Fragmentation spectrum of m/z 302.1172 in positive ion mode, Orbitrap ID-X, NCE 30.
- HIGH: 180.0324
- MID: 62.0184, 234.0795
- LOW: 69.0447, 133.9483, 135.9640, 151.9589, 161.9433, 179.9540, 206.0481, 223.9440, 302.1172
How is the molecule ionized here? [M+H]+. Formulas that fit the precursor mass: C15H16ClN5 (+1.7 ppm), C13H15N7S (-3.5 ppm), C13H12FN7O (+3.9 ppm), C15H18F3NS (-4.3 ppm); 22 CHNOPSFCl formulas within 5 ppm. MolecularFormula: C15H16ClN5. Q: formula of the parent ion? C15H17ClN5+. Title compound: 5-chloro-6-[4-(1H-imidazol-1-yl)piperidin-1-yl]-2-methylpyridine-3-carbonitrile. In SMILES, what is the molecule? Cc1nc(N2CCC(n3ccnc3)CC2)c(Cl)cc1C#N.
